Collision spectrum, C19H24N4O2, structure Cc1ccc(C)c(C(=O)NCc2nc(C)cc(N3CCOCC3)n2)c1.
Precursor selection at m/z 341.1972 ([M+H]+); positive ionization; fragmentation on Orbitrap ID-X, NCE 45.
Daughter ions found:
Dominant (>30%) at m/z 133.065.
Intermediate (5-30%) at m/z 86.060, 105.070, 192.113, 323.187.
Minor (<5%) at m/z 123.080, 341.197.
